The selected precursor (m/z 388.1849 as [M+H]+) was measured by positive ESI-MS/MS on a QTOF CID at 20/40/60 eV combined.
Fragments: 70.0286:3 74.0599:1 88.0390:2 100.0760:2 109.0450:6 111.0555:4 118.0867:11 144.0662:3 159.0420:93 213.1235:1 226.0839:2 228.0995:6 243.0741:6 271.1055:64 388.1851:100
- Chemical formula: C18H24F3N3O3
- 2D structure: C1CC(NC(=O)N2CCOC(CO)C2)CN1Cc1ccc(C(F)(F)F)cc1
